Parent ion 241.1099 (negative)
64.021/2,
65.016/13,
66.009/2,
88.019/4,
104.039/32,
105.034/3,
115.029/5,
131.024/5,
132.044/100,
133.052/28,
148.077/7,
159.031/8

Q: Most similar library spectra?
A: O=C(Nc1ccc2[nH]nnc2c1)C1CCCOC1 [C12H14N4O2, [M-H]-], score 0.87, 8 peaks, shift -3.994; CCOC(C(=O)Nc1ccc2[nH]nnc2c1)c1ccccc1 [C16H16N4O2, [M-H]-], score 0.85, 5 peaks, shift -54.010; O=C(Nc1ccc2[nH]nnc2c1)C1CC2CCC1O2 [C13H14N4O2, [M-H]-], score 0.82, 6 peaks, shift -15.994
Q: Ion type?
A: [M-H]-
Q: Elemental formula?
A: C13H14N4O
Q: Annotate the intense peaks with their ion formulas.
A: 159.031 C7H3N4O-; 133.052 C6H5N4-; 105.034 C7H5O-
Q: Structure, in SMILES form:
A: O=C(Nc1ccc2[nH]nnc2c1)C1C2CCCC21
Q: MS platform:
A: Bruker timsTOF Pro 2
Q: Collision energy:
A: 60 eV
Q: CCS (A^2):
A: 160.1
